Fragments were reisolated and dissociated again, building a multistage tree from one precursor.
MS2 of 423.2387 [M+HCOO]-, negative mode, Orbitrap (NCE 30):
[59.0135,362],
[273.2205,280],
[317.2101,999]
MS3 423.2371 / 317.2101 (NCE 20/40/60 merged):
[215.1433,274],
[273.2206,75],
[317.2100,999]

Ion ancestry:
C23H35O7-, minus C3H6O4 gives C20H29O3-
- Formula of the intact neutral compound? C22H34O5
- Can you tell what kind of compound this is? Diterpenoids
- Tentative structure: O=C1C(C)=C(CCC(C)CC(=O)O)C2(C)CCCC(C)(C)C2C1OC(C)=O
